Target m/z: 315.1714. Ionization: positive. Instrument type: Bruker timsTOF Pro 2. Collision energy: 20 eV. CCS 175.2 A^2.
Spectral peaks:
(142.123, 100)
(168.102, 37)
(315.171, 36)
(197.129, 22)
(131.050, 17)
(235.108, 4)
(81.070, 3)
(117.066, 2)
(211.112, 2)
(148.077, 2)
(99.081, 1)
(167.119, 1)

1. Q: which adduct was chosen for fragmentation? [M+H]+
2. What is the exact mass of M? 314.1630
3. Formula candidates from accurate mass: C8H23FN8O2S (-2.4 ppm), C18H22N2O3 (+3.4 ppm), C14H26F3O2P (+6.0 ppm), C18H25ClF2 (+9.0 ppm); 36 CHNOPSFCl formulas within 10 ppm
4. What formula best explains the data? C18H22N2O3
5. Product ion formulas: 235.108 C12H15N2O3+; 197.129 C10H17N2O2+; 168.102 C9H14NO2+; 142.123 C8H16NO+; 131.050 C9H7O+; 81.070 C6H9+
6. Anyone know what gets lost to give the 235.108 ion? C6H8
7. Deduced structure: O=C(NCc1coc2ccccc12)N1CCOC2(CCCC2)C1
8. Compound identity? N-[(1-benzofuran-3-yl)methyl]-6-oxa-9-azaspiro[4.5]decane-9-carboxamide
